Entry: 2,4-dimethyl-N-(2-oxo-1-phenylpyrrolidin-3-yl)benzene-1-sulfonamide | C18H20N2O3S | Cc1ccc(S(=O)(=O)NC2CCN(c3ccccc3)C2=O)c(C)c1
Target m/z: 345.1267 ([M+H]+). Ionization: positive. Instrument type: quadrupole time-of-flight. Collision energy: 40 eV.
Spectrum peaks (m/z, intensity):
77.0398 [8], 79.0554 [10]
91.0553 [15], 103.0551 [10]
105.0706 [100], 106.0658 [12]
125.0427 [19], 153.0378 [5]
175.0872 [2]
Ion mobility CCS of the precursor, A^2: 181.7
